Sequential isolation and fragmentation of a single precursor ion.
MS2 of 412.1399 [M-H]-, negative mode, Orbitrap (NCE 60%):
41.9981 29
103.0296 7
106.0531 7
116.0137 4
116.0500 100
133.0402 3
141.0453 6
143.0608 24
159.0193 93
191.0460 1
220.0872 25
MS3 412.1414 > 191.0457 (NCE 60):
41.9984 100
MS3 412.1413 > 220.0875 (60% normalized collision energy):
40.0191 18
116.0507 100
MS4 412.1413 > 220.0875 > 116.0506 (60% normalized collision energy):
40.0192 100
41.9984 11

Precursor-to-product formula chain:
C23H18N5O3- -(C14H11N3)-> C9H7N2O3-
C23H18N5O3- -(C9H8N2O3)-> C14H10N3- -(C6H4N2)-> C8H6N-
1. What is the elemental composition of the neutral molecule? C23H19N5O3
2. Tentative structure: COC(=O)Nc1ccc(NC(=O)c2cn(-c3ccccc3)nc2-c2cccnc2)cc1
